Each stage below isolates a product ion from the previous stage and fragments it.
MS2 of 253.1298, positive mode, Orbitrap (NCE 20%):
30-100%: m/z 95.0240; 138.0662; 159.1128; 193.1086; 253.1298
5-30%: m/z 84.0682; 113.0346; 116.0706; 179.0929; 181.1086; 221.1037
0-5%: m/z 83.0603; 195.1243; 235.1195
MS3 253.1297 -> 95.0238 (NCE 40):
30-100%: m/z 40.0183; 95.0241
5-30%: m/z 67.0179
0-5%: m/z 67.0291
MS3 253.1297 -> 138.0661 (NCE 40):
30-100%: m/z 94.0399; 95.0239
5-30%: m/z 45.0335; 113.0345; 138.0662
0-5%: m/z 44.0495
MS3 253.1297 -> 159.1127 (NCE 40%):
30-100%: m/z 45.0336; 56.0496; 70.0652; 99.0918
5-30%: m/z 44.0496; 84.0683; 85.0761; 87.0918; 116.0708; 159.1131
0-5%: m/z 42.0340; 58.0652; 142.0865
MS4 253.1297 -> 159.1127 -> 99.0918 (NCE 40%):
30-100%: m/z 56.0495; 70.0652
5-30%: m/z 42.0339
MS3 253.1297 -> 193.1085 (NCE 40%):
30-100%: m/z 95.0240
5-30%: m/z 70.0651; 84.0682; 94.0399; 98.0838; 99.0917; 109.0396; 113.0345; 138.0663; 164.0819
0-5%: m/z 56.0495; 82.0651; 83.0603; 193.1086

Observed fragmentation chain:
C11H17N4O3+ -(C7H14N2O2)-> C4H3N2O+
C11H17N4O3+ -(C5H9NO2)-> C6H8N3O+
C11H17N4O3+ -(C4H2N2O)-> C7H15N2O2+ -(C2H4O2)-> C5H11N2+
C11H17N4O3+ -(C2H4O2)-> C9H13N4O+
Which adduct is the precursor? [M+H]+. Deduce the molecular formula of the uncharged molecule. C11H16N4O3. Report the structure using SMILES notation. COCC(=O)N1CCN(C(=O)c2ccn[nH]2)CC1.
